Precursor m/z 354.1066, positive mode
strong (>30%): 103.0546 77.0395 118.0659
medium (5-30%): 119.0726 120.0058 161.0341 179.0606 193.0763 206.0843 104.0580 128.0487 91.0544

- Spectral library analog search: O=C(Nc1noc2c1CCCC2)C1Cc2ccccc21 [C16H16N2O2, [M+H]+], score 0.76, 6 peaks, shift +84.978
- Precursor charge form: [M+H]+
- Monoisotopic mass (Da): 353.0987
- Candidate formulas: C16H14F3N3O3 (+1.7 ppm), C9H21ClFN3O8 (-2.3 ppm), C12H13F2N9S (+3.0 ppm), C12H20ClF4NO4 (-6.7 ppm); 98 CHNOPSFCl formulas within 10 ppm
- Anyone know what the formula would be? C16H14F3N3O3
- What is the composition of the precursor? C16H15F3N3O3+
- Which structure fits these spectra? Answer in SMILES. Cc1cc(C(=O)NC(Cc2ccccc2)C(=O)O)nc(C(F)(F)F)n1
- Which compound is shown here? (2R)-2-{[6-methyl-2-(trifluoromethyl)pyrimidin-4-yl]formamido}-3-phenylpropanoic acid
- Instrument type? Bruker timsTOF Pro 2
- Which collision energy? 60 eV
- CCS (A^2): 174.3
